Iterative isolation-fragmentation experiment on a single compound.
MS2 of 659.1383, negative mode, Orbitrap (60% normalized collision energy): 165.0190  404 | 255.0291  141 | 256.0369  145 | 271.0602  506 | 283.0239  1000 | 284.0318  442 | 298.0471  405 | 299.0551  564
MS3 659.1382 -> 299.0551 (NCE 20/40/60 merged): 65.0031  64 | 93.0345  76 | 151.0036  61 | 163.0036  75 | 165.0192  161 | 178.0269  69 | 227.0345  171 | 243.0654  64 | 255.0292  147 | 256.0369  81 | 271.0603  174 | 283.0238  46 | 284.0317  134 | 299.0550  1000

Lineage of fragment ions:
C28H32ClO16- -(C12H21ClO10)-> C16H11O6-
adduct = [M+Cl]-
formula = C28H32O16
np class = Shikimates and Phenylpropanoids / Flavonoids
name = Complanatuside
smiles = O1C(CO)C(O)C(O)C(O)C1Oc1ccc(-c2oc3cc(OC)cc(O)c3c(=O)c2OC2OC(CO)C(O)C(O)C2O)cc1
